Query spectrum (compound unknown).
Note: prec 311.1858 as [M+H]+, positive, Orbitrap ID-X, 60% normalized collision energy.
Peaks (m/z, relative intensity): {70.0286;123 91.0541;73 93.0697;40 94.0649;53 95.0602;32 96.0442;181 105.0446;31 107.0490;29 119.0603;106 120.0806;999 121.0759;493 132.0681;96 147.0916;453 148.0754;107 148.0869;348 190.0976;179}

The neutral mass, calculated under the [M+H]+ assumption, is 311.1858 - 1.0073 = 310.1785 Da.
13 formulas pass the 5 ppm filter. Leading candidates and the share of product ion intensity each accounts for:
C8H20F2N10O -1.4 ppm, 38%
C11H19FN10 +2.3 ppm, 81%
C18H22N4O -2.7 ppm, 100%
C10H24ClFN8 -3.6 ppm, 8%
Peak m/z 96.0442 is consistent with C5H6NO+, a subformula of C18H22N4O but not of C11H19FN10.
Preferred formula C18H22N4O -- -2.7 ppm, RDBE 10, strongest fragment support.
Can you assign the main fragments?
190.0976 C10H12N3O+, loss of C8H11N
148.0869 C8H10N3+, loss of C10H13NO
147.0916 C9H11N2+, loss of C9H12N2O
121.0759 C7H9N2+, loss of C11H14N2O
120.0806 C8H10N+, loss of C10H13N3O
96.0442 C5H6NO+, loss of C13H17N3
70.0286 C3H4NO+, loss of C15H19N3
Assigned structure c1cccc(N2CCN(C(=O)N(C)c3ccc(C)cc3)CC2)n1; molecular formula C18H22N4O.
